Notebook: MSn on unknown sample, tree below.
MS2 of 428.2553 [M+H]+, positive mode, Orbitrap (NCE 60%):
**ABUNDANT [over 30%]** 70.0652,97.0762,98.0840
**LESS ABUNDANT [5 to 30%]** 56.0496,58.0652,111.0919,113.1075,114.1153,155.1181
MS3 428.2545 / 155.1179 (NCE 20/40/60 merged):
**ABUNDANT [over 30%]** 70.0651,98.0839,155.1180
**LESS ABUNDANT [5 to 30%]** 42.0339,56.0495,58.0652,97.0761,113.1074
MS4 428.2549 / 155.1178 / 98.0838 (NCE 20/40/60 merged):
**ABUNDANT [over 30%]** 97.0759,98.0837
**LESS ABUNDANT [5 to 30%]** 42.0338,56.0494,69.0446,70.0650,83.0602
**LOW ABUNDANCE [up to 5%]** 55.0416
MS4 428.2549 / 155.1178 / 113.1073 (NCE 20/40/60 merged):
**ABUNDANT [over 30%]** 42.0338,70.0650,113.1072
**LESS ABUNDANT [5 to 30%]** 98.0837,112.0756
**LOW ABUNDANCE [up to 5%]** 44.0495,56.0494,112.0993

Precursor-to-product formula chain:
C24H34N3O4+, minus C16H19NO3 gives C8H15N2O+, minus C3H5O gives C5H10N2+
C24H34N3O4+, minus C16H19NO3 gives C8H15N2O+, minus C2H2O gives C6H13N2+
Which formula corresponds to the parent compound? C24H33N3O4. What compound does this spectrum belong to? ranolazine. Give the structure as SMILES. COc1ccccc1OCC(O)CN1CCN(CC(=O)Nc2c(C)cccc2C)CC1.
